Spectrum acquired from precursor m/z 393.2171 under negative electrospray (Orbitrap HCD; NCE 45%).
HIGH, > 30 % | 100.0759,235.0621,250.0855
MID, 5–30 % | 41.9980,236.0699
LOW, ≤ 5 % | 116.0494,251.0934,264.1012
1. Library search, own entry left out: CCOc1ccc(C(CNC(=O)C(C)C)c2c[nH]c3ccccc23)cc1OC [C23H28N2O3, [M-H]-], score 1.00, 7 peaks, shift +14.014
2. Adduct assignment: [M-H]-
3. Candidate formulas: C18H35ClN2O5 (+2.4 ppm), C22H32F2N2S (-2.7 ppm), C16H31F5N2O3 (-2.8 ppm), C24H30N2O3 (-3.2 ppm), C16H32ClFN6O2 (-3.9 ppm); 27 CHNOPSFCl formulas within 5 ppm
4. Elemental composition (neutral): C24H30N2O3
5. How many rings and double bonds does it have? 11
6. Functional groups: amide, methoxy, benzene ring, indole
7. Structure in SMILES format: c1cccc2c(C(CNC(=O)CC(C)C)c3ccc(OCC)c(OC)c3)c[nH]c12
